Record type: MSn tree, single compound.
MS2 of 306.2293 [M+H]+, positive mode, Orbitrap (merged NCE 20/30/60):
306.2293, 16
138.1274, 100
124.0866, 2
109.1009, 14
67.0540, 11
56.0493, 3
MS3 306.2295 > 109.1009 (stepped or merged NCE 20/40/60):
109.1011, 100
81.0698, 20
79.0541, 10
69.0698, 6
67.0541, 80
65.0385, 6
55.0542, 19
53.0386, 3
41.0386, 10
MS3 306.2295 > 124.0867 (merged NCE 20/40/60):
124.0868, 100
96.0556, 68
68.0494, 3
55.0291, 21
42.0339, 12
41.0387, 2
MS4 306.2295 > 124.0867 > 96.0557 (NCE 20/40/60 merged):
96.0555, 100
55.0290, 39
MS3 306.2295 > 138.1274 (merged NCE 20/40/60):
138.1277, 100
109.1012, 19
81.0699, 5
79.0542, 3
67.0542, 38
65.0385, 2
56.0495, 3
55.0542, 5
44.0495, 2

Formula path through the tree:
C16H28N5O+ -(C8H15N5O)-> C8H13+
C16H28N5O+ -(C10H18N2O)-> C6H10N3+ -(C2H4)-> C4H6N3+
C16H28N5O+ -(C7H12N4O)-> C9H16N+
- What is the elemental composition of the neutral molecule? C16H27N5O
- Tentative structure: CCn1nc(C)c(CNC(=O)C2NCCC3CCCCC32)n1
